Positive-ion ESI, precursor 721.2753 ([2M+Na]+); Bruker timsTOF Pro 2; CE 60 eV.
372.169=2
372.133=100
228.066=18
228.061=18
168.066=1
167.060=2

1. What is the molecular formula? C20H19N3O3
2. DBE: 13
3. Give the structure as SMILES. O=C(Nc1ccc2ccccc2n1)C1CCCN(C(=O)c2ccco2)C1
